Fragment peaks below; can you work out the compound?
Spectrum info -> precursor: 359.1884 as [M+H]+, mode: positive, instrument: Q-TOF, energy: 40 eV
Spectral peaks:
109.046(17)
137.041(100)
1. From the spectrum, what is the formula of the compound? C19H23FN4O2
2. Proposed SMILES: COCc1n[nH]c(C2CN(C(=O)c3ccc(F)c(C)c3)CC2C2CC2)n1
3. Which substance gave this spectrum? 5-[(3R,4R)-4-cyclopropyl-1-(4-fluoro-3-methylbenzoyl)pyrrolidin-3-yl]-3-(methoxymethyl)-1H-1,2,4-triazole
